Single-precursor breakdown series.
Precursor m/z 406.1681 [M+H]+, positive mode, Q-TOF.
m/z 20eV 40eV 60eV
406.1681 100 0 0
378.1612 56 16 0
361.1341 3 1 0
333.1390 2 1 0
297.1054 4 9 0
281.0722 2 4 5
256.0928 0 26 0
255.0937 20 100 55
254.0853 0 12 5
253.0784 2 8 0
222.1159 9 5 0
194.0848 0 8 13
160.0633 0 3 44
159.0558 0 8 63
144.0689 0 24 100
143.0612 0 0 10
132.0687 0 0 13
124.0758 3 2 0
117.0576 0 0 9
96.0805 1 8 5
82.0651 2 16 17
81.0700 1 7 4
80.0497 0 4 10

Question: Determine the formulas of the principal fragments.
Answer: 255.0937 C15H12FN2O+, 159.0558 C9H7N2O+, 82.0651 C5H8N+, 80.0497 C5H6N+
Question: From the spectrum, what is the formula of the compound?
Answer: C22H20FN5O2
Question: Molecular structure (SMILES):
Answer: O=C(CCCCc1c[nH]nn1)Nc1ccc(Oc2ccc(F)cc2)c2ccncc12
Question: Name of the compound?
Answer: N-[5-(4-fluorophenoxy)isoquinolin-8-yl]-5-(1H-1,2,3-triazol-4-yl)pentanamide
